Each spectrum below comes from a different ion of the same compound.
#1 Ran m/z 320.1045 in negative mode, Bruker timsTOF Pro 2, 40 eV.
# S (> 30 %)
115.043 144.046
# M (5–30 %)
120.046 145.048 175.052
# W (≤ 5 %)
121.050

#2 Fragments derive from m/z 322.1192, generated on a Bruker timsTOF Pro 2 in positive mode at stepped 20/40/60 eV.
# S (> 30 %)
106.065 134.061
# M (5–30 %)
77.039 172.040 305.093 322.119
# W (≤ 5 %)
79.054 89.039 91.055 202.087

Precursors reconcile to 321.1118 from 320.1045 as [M-H]-, 321.1119 from 322.1192 as [M+H]+.
{"formula": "C18H15N3O3", "fragments": "from the [M-H]- precursor, 175.052 C9H7N2O2-; 144.046 C9H6NO-; 120.046 C7H6NO-; 115.043 C8H5N-", "smiles": "NC(=O)c1ccc(CNC(=O)c2ccc(-c3cnco3)cc2)cc1"}
